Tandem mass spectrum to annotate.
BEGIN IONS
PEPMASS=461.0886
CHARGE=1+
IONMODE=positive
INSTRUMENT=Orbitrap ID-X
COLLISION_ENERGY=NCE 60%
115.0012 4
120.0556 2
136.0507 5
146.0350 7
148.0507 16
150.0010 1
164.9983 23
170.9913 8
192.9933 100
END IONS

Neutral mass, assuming [M+H]+: 461.0886 - 1.0073 = 460.0813 Da.
Got 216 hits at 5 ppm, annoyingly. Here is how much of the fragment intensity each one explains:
C11H13F5N10O3S +0.1 ppm, 100%
C15H17FN6O8S +0.1 ppm, 100%
C13H11F3N10O6 -0.4 ppm, 100%
C21H15F3N4O3S -0.8 ppm, 100%
Fragment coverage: C21H15F3N4O3S equals C13H11F3N10O6. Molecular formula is C21H15F3N4O3S (-0.8 ppm, RDBE 15).
Fragment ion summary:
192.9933 C7H4F3OS+, loss of C14H12N4O2
170.9913 C7H4FO2S+, loss of C14H12F2N4O
148.0507 C7H6N3O+, loss of C14H10F3NO2S
146.0350 C7H4N3O+, loss of C14H12F3NO2S
Taken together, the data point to O=C(NCc1ccc(S(=O)(=O)c2cccc(C(F)(F)F)c2)cc1)c1cnc2[nH]ncc2c1 (C21H15F3N4O3S).
